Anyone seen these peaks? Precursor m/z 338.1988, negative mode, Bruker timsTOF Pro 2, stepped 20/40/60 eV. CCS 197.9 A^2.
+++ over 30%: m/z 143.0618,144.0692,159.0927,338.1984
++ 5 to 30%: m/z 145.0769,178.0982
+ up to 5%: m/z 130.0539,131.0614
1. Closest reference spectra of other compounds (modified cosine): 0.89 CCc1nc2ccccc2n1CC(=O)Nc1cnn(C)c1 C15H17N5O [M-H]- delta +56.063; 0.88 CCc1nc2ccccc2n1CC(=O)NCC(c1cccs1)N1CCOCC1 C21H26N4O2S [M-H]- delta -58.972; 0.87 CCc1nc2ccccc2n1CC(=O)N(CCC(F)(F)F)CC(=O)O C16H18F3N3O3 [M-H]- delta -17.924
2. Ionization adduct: [M-H]-
3. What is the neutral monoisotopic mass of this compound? 339.2059
4. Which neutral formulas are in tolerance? C19H25N5O (+0.5 ppm), C14H25F4N5 (+4.3 ppm), C15H33NO5S (-5.5 ppm); 22 CHNOPSFCl formulas within 10 ppm
5. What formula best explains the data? C19H25N5O
6. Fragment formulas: 178.0982 C9H12N3O-; 159.0927 C10H11N2-; 145.0769 C9H9N2-; 144.0692 C9H8N2-; 143.0618 C9H7N2-; 131.0614 C8H7N2-; 130.0539 C8H6N2-
7. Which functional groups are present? amide; benzene ring; imidazole; pyrazole
8. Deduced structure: C(C(=O)NC(c1cnn(C)c1)C(C)C)n1c(CC)nc2ccccc21
9. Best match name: 2-(2-ethyl-1H-1,3-benzodiazol-1-yl)-N-[2-methyl-1-(1-methyl-1H-pyrazol-4-yl)propyl]acetamide
